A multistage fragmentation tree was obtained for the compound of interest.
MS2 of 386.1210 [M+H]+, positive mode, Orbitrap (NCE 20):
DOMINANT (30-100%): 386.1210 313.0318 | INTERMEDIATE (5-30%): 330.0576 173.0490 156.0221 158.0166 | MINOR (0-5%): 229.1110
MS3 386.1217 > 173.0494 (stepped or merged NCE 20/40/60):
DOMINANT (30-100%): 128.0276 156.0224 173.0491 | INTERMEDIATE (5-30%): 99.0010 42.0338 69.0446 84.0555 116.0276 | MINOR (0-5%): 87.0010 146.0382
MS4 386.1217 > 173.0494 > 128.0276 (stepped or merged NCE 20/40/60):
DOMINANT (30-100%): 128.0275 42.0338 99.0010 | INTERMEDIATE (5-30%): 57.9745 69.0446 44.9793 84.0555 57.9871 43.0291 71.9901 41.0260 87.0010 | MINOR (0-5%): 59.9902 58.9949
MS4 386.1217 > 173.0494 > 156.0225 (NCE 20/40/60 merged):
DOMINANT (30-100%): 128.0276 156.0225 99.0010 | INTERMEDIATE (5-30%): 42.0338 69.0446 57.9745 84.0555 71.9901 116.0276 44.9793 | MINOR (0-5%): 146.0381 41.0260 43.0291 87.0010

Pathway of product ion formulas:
C16H22ClFN5OS+ -(C11H13ClFN)-> C5H9N4OS+ -(CH3NO)-> C4H6N3S+
C16H22ClFN5OS+ -(C11H13ClFN)-> C5H9N4OS+ -(H3N)-> C5H6N3OS+
Which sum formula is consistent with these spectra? C16H21ClFN5OS. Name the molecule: N-(tert-butyl)-2-({4-[(2-chloro-6-fluorobenzyl)amino]-5-methyl-4H-1,2,4-triazol-3-yl}sulfanyl)acetamide. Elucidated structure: Cc1nnc(SCC(=O)NC(C)(C)C)n1NCc1c(F)cccc1Cl.
